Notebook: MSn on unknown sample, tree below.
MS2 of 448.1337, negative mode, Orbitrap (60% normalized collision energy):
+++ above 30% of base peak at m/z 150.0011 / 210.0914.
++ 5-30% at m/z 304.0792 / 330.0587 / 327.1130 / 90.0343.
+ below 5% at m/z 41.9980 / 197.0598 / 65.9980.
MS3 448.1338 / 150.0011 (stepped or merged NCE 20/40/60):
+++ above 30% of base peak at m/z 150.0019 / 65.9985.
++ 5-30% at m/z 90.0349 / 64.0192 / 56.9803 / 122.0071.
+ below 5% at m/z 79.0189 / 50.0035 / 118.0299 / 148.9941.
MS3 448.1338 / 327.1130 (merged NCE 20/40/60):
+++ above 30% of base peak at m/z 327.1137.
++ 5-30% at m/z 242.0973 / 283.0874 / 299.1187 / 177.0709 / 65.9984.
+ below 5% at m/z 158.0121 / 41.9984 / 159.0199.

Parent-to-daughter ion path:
C24H22N3O4S-, minus C17H18N2O3 gives C7H4NOS-
Adduct: [M-H]-
Formula: C24H23N3O4S
Smiles: CNC(=O)c1c(NC(=O)c2ccc(-c3ccccc3)cc2)sc2c1CCN(C(=O)OC)C2
